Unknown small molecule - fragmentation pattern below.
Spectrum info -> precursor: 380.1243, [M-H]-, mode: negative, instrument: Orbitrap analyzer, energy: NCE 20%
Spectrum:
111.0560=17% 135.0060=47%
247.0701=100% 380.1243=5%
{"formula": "C18H18F3N3O3", "smiles": "Cc1ccc(NC(=O)N2CCN(C(=O)c3ccoc3C(F)(F)F)CC2)cc1"}
